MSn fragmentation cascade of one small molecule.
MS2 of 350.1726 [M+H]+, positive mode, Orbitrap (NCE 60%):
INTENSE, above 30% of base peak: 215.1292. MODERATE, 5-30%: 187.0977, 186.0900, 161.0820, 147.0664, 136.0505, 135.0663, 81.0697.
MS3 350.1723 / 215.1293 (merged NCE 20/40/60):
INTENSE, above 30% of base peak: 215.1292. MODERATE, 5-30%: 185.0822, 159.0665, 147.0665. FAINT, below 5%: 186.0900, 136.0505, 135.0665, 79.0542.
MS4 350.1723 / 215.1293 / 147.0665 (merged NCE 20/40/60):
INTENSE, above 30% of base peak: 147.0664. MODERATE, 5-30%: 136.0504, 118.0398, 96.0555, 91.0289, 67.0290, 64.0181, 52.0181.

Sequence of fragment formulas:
C18H20N7O+, minus C6H5N3O gives C12H15N4+, minus C5H8 gives C7H7N4+
Formula	C18H19N7O
Smiles	c1cn2nc(OCC3CCN(c4ccn5nccc5n4)CC3)ccc2n1
